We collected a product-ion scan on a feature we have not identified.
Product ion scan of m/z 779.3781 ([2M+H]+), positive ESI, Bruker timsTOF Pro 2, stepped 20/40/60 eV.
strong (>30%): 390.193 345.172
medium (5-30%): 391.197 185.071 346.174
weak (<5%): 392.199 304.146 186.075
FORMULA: C22H23N5O2
SMILES: Cc1cn(-c2ccccc2)nc1C(=O)Nc1ccc2c(c1)CN(CC(N)=O)CC2
